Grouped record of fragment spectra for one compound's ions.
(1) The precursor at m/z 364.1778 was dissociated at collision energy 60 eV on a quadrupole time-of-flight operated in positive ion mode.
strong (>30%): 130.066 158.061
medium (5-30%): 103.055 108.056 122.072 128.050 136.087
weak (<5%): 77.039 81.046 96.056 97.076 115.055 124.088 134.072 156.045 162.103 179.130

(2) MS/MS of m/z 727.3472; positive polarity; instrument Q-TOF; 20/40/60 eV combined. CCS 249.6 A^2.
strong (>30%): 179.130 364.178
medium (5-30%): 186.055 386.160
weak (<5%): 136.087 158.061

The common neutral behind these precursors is 363.1705 from 364.1778 as [M+H]+; 363.1700 from 727.3472 as [2M+H]+.
Formula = C20H21N5O2
Fragments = from the [2M+H]+ precursor, 364.178 C20H22N5O2+, 186.055 C11H8NO2+, 179.130 C9H15N4+, 158.061 C10H8NO+
Smiles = O=C(Cc1cc2ccccc2[nH]c1=O)N1CCCN(c2cccnn2)CC1
